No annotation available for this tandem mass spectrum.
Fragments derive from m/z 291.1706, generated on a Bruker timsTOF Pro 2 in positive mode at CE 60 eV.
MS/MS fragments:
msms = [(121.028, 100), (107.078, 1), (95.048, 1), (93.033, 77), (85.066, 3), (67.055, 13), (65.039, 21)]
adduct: [M+H]+
neutral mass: 290.1630
formula: C16H22N2O3
smiles: NC1CCN(C(=O)c2ccc(OCC3CCCO3)cc2)C1
